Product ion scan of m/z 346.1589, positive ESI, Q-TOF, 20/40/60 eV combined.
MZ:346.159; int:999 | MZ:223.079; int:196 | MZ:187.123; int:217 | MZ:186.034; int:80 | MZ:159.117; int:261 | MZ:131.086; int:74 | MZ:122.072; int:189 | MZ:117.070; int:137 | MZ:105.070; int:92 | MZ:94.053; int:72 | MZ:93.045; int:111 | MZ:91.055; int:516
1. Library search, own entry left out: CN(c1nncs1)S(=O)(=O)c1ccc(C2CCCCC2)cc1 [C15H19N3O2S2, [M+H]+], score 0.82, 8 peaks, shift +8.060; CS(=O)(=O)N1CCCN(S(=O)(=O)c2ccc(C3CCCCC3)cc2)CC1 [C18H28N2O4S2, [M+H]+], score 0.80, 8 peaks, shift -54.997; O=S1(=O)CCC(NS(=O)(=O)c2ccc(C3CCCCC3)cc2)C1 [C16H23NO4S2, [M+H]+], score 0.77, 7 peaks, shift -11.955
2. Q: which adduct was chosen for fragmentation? [M+H]+
3. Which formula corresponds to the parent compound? C18H23N3O2S
4. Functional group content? sulfonamide; benzene ring
5. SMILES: CN(Cc1cnccn1)S(=O)(=O)c1ccc(C2CCCCC2)cc1
